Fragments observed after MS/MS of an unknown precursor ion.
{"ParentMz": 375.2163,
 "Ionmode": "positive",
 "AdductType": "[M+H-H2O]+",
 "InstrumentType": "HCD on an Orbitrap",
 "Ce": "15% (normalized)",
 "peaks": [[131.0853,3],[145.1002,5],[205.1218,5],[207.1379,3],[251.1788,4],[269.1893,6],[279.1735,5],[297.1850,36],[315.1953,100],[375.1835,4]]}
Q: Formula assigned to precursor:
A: C22H31O5+
Q: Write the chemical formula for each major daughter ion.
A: 315.1953 C20H27O3+, 297.1850 C20H25O2+, 279.1735 C20H23O+, 269.1893 C19H25O+, 205.1218 C13H17O2+
Q: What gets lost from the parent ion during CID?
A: C2H4O2 (acetic acid) to 315.1953
Q: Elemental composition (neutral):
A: C22H32O6
Q: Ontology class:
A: Lipids and lipid-like molecules > Prenol lipids
Q: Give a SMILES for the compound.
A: CC(=O)OCC12CCC(C)C(C)(CCC3=CC(=O)OC3)C1CC(O)C=C2CO
Q: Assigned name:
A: Blinin
